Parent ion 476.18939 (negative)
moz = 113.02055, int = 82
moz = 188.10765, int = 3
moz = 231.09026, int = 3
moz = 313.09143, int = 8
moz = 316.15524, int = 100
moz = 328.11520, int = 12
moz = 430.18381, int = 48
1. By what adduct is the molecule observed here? [M+HCOO]-
2. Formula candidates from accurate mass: C24H27F2NO4 (+0.9 ppm), C21H28F3NO5 (-1.8 ppm), C14H28F3N7O3S (-3.4 ppm), C20H34NO5PS (+3.8 ppm), C24H30FNO3S (-4.3 ppm); 64 CHNOPSFCl formulas within 5 ppm
3. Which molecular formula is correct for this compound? C24H27F2NO4
4. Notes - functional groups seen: ester, ketone, benzene ring, aryl fluoride
5. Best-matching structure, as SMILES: CC1=C(C(=O)OCC2CCCO2)C(c2ccc(F)c(F)c2)C2=C(CC(C)(C)CC2=O)N1
6. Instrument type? Orbitrap ID-X
7. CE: 45% (normalized)
